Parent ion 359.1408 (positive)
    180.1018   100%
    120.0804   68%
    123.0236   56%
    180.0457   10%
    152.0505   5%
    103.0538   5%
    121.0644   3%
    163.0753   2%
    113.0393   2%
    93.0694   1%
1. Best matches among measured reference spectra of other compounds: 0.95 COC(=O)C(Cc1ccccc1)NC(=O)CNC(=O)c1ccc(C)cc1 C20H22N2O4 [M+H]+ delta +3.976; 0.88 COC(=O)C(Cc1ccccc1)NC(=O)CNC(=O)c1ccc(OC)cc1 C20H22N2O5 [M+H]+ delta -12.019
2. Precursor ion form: [M+H]+
3. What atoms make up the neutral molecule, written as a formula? C19H19FN2O4
4. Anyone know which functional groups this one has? ester, amide, methoxy, benzene ring, aryl fluoride
5. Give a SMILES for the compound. COC(=O)C(Cc1ccccc1)NC(=O)CNC(=O)c1ccc(F)cc1
6. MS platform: Orbitrap ID-X
7. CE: merged NCE 15/20/60
